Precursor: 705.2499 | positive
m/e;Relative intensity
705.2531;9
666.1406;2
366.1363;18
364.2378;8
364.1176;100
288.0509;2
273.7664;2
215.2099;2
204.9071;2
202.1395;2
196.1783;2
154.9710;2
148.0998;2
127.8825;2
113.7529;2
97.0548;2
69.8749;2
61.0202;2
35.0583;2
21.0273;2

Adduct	[2M+Na]+
Formula	C16H23NO5S
Precursor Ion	C32H46N2NaO10S2+
Smiles	COC1CCC(N(C)S(=O)(=O)c2cc(C)ccc2C(=O)O)CC1
Instrument	Bruker timsTOF Pro 2
Collision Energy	20/40/60 eV combined
Ccs	293.5
